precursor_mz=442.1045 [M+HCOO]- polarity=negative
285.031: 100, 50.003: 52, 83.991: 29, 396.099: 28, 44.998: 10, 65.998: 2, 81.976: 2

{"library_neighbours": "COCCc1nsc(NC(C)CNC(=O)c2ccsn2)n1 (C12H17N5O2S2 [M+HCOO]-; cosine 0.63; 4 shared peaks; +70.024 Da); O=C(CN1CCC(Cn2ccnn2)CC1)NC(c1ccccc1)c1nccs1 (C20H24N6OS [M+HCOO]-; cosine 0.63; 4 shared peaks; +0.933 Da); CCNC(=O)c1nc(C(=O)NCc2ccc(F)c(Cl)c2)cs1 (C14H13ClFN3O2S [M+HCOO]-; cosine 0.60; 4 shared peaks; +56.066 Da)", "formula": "C18H18F3N3O2S", "groups": "amide; benzene ring; thiazole; trifluoromethyl", "smiles": "c1c(CNC(=O)c2csc(C(=O)NC3CCCC3)n2)cccc1C(F)(F)F", "name": "N2-CYCLOPENTYL-N4-{[3-(TRIFLUOROMETHYL)PHENYL]METHYL}-1,3-THIAZOLE-2,4-DICARBOXAMIDE", "instrument": "Orbitrap ID-X, MSn scans merged into one pseudo-MS2", "collision_energy": "NCE 15/20/40/60 merged"}
